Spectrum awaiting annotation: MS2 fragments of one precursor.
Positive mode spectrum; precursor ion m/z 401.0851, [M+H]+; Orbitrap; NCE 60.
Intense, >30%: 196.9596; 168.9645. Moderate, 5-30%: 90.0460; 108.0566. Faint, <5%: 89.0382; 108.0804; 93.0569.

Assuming [M+H]+, what neutral mass results? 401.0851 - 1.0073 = 400.0778 Da.
Elemental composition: C20H21BrN2O2, -2.0 ppm, RDBE 11.
Annotated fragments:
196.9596 C8H6BrO+, loss of C12H16N2O
168.9645 C7H6Br+, loss of C13H16N2O2
90.0460 C7H6+, loss of C13H16BrN2O2
89.0382 C7H5+, loss of C13H17BrN2O2
The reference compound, C1C(C(=O)N(C)c2ccccc2)CCN1C(=O)c1cc(C)ccc1Br, has the formula C20H21BrN2O2.
